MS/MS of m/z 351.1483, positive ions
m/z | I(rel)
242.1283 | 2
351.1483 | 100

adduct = [M+H]+
candidate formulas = C14H24F2N4S2 (-0.1 ppm), C16H22N4O3S (-0.7 ppm), C14H16F2N8O (-1.4 ppm); 34 CHNOPSFCl formulas within 5 ppm
formula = C16H22N4O3S
precursor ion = C16H23N4O3S+
name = N-methyl-N-[1-(3-methyl-4-oxo-3,4-dihydroquinazolin-2-yl)piperidin-3-yl]methanesulfonamide
smiles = CN(C1CCCN(c2nc3ccccc3c(=O)n2C)C1)S(C)(=O)=O
instrument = Orbitrap ID-X
collision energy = NCE 15%
